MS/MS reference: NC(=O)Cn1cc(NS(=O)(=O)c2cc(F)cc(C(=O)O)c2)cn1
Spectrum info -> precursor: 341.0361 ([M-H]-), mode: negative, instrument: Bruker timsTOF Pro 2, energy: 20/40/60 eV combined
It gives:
M/Z;abundance [%]
341.0368;31
297.0469;100
254.0412;13
239.0181;11
158.9921;49
111.0248;2
95.0307;23
CCS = 164.2
